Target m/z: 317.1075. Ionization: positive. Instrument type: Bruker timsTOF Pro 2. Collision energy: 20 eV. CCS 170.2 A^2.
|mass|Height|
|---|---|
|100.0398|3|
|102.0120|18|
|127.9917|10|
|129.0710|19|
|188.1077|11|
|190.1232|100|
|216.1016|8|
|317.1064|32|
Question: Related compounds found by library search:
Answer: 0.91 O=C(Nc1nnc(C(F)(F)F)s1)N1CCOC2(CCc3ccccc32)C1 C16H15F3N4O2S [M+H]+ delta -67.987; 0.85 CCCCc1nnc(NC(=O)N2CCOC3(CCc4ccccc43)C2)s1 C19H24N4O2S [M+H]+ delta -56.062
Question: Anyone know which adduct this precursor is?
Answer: [M+H]+
Question: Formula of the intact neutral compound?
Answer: C15H16N4O2S
Question: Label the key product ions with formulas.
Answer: 190.1232 C12H16NO+, 129.0710 C10H9+, 102.0120 C2H4N3S+
Question: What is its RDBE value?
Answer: 10
Question: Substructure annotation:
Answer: urea; benzene ring; morpholine
Question: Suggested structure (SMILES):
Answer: O=C(Nc1nncs1)N1CCOC2(CCc3ccccc32)C1
